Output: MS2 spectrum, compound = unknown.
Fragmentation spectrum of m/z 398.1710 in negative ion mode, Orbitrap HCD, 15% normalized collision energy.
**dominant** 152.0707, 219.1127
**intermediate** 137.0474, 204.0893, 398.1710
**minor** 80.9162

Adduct [M-H]- -> M = 398.1710 + 1.0073 = 399.1783 Da
5 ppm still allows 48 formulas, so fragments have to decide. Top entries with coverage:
C15H26N7O4P -0.3 ppm, 98%
C16H26ClN7O3 -0.7 ppm, 98%
C14H22FN9O4 +1.0 ppm, 98%
C21H25N3O5 -2.9 ppm, 98%
C17H21N9O3 +3.9 ppm, 98%
Tie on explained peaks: C21H25N3O5 vs C17H21N9O3. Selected C21H25N3O5 at -2.9 ppm, RDBE 11.
Top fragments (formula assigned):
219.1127 C12H15N2O2-, loss of C9H9NO3
152.0707 C8H10NO2-, loss of C13H14N2O3
137.0474 C7H7NO2-, loss of C14H17N2O3
Annotated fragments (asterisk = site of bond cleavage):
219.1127 *Nc1ccc2c(c1)N(C)C(=O)C(C)(C)CO2
152.0707 *Nc1cccc(OC)c1OC
Hence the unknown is COc1cccc(NC(=O)Nc2ccc3c(c2)N(C)C(=O)C(C)(C)CO3)c1OC, corresponding to C21H25N3O5.
